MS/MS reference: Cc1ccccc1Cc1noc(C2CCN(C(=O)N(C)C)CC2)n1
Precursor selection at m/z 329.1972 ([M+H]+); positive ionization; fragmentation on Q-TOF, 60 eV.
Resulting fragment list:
HIGH [30-100%]: 105.0705 [C8H9+], 158.0487 [C9H6N2O+]
MID [5-30%]: 72.0451 [C3H6NO+], 77.0395 [C6H5+], 79.0548 [C6H7+], 103.0545 [C8H7+], 120.0815, 130.0532 [C8H6N2+], 130.0659, 131.0732, 132.0697 [C8H8N2+], 145.0763 [C9H9N2+], 147.0920 [C9H11N2+], 173.0717 [C10H9N2O+]
LOW [0-5%]: 133.0530, 146.0604
Ion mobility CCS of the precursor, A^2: 173.2
